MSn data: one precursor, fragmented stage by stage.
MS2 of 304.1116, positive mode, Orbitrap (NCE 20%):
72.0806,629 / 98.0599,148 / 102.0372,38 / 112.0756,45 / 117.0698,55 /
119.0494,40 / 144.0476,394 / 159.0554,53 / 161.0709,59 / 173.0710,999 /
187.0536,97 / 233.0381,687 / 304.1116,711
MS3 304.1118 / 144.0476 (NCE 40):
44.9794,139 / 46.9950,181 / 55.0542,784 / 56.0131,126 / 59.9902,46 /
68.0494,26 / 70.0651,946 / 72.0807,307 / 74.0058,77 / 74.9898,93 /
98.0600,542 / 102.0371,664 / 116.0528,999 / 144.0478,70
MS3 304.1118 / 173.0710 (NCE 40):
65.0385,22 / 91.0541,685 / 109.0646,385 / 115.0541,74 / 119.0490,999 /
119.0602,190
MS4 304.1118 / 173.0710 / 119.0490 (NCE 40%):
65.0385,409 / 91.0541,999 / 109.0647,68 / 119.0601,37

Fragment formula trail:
C15H18N3O2S+, minus C9H8N2O gives C6H10NOS+
- What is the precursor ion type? [M+H]+
- Give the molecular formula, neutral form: C15H17N3O2S
- Propose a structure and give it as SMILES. Cc1cccc(-c2nnc(SCC(=O)N3CCCC3)o2)c1
